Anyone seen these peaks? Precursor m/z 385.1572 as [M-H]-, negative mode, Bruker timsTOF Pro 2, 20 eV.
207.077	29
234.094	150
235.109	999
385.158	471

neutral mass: 386.1642
formula: C21H23FN2O4
fragments: 235.109 C12H15N2O3-, 234.094 C13H13FNO2-
smiles: CCN(CC(=O)Nc1ccc2c(c1)OCCO2)C(=O)CCc1ccc(F)cc1
